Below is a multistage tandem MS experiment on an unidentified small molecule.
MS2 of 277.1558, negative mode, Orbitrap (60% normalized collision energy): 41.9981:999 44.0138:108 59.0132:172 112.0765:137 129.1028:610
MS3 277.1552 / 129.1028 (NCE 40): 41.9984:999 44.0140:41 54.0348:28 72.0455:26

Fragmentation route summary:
C15H21N2O3-, minus C9H8O2 gives C6H13N2O-
Precursor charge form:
[M-H]-
Best-fit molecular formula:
C15H22N2O3
Which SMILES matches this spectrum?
CCC(N)(CC)C(=O)NC(CC(=O)O)c1ccccc1
